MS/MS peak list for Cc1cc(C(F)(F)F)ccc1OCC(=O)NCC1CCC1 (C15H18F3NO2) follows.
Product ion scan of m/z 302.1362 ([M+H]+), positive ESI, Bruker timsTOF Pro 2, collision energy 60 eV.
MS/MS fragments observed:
• 83.029;3%
• 91.055;3%
• 99.024;4%
• 109.046;100%
• 119.030;16%
• 139.036;13%
• 141.052;8%
• 159.042;80% (C8H6F3+)
Collision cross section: 175.8
